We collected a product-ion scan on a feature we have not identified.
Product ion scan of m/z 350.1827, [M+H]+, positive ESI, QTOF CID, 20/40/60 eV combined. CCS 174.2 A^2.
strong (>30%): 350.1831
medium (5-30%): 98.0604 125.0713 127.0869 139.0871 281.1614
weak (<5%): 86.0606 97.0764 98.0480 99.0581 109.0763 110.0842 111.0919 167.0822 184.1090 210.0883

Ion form [M+H]+; neutral M computed as 350.1827 - 1.0073 = 349.1754.
10 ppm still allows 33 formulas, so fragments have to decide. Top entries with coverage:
C16H23N5O4 +1.2 ppm, 98%
C13H24FN5O5 -2.1 ppm, 98%
C14H28N3O5P -3.5 ppm, 98%
C11H24ClN9O2 +3.7 ppm, 98%
C10H24N9O3P +4.2 ppm, 98%
Fragment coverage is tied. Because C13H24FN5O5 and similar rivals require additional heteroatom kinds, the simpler C16H23N5O4 is chosen (+1.2 ppm; RDBE 8).
How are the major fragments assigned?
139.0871 C7H11N2O+, loss of C9H13N3O3
127.0869 C6H11N2O+, loss of C10H13N3O3
125.0713 C6H9N2O+, loss of C10H15N3O3
111.0919 C6H11N2+, loss of C10H13N3O4
98.0604 C5H8NO+, loss of C11H16N4O3
97.0764 C5H9N2+, loss of C11H15N3O4
Compound: N-[(3S,4S)-4-[(1-methyl-1H-pyrazol-4-yl)oxy]oxolan-3-yl]-2-[(1,3,5-trimethyl-1H-pyrazol-4-yl)oxy]acetamide. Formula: C16H23N5O4. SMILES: Cc1nn(C)c(C)c1OCC(=O)NC1COCC1Oc1cnn(C)c1.
